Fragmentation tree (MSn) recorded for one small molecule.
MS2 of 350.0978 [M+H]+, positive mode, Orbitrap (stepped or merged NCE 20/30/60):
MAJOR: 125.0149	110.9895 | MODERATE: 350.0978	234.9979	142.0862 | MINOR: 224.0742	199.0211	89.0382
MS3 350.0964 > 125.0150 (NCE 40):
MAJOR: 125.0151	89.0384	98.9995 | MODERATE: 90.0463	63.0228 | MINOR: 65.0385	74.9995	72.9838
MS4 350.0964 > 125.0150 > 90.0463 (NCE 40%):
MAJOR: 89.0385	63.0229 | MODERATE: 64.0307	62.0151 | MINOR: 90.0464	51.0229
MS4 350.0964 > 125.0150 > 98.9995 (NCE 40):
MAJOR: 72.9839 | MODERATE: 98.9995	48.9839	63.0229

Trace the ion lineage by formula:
C18H21ClNO2S+ -(C11H15NO2S)-> C7H6Cl+ -(Cl)-> C7H6+
C18H21ClNO2S+ -(C11H15NO2S)-> C7H6Cl+ -(C2H2)-> C5H4Cl+
1. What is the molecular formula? C18H20ClNO2S
2. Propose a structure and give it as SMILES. O=C(c1ccsc1)N1CCC(COCc2ccc(Cl)cc2)CC1
